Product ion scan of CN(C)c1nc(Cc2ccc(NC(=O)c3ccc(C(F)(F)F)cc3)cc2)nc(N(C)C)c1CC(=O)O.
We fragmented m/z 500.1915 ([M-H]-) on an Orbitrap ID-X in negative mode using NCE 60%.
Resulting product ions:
145.0266 100 C7H4F3-
224.0822 7
189.0163 6
267.1242 3 C15H15N4O-
132.0450 3 C8H6NO-
264.0637 2 C14H9F3NO-
